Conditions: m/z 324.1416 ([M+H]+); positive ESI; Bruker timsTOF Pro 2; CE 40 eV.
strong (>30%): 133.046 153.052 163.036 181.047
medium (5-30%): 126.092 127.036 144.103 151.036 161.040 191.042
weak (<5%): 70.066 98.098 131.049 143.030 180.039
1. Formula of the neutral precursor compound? C17H19F2NO3
2. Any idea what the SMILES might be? CC(CN(C(=O)C1CC1c1cccc(F)c1F)C1CC1)C(=O)O
